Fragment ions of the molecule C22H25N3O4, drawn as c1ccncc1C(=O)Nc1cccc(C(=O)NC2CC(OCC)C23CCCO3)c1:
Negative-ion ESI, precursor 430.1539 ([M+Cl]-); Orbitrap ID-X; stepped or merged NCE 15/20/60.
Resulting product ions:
187.0504 23
266.0929 23
288.0303 19
342.0776 19
394.1778 100
430.1544 7
